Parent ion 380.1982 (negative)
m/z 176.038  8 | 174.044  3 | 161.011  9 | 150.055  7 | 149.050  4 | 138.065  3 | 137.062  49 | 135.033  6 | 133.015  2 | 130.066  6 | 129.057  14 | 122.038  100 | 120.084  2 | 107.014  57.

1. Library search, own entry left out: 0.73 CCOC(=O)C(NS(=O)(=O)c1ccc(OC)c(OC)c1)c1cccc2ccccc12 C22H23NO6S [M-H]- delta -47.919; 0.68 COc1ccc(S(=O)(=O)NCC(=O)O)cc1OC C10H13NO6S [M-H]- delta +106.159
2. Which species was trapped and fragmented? [M-H]-
3. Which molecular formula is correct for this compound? C22H27N3O3
4. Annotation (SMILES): CCN(Cc1ccc2[nH]ccc2c1)C(=O)NC(C)c1ccc(OC)c(OC)c1
5. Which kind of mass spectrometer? Bruker timsTOF Pro 2
6. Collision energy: 60 eV
7. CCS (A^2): 191.1
